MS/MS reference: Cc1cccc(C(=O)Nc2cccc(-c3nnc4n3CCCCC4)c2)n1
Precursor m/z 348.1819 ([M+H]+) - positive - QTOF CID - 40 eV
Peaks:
Low at m/z 199.0624 [C10H7N4O+], 200.0690 [C10H8N4O+].
Mid at m/z 94.0652 [C6H8N+], 120.0445 [C7H6NO+], 212.1188 [C13H14N3+], 213.0775 [C11H9N4O+], 330.1713 [C20H20N5+].
High at m/z 92.0495 [C6H6N+], 255.1247 [C14H15N4O+], 348.1826 [C20H22N5O+].
CCS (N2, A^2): 190.4
